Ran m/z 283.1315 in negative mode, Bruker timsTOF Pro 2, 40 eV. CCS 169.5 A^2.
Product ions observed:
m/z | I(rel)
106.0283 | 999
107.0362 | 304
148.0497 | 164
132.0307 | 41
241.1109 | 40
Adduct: [M-H]-
Neutral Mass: 284.1386
Formula: C14H16N6O
Fragments: 132.0307 C5H2N5-
Rdbe: 10
Smiles: c12[nH]cnc1nc(N)nc2NCc1ccc(COC)cc1
